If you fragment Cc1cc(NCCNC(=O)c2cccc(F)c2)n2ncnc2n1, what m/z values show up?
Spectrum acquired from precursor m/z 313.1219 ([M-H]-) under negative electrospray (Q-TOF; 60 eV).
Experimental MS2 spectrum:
        mz  Abundance
    66.009          3
    83.035        100
   106.039          4
   106.042          3
   107.035         28
   148.063         54
Collision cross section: 184.2
